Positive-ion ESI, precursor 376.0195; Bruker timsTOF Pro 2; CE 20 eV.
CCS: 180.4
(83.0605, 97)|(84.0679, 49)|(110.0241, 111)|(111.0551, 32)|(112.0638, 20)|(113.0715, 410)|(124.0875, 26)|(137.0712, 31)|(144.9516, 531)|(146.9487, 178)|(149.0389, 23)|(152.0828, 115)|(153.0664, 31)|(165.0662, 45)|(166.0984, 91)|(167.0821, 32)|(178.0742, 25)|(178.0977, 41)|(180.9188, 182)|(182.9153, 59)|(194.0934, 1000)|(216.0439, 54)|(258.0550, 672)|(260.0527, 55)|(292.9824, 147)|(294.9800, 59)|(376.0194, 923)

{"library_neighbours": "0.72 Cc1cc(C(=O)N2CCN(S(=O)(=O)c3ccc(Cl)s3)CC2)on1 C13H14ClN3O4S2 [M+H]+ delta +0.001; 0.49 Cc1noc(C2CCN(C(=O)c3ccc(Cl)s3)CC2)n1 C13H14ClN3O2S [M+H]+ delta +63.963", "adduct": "[M+H]+", "neutral_mass": "375.0114", "formula": "C13H14ClN3O4S2", "groups": "amide; sulfonamide; piperazine; thiophene; aryl chloride", "smiles": "Cc1cc(C(=O)N2CCN(S(=O)(=O)c3ccc(Cl)s3)CC2)no1", "name": "1-[(5-chlorothiophen-2-yl)sulfonyl]-4-(5-methyl-1,2-oxazole-3-carbonyl)piperazine"}
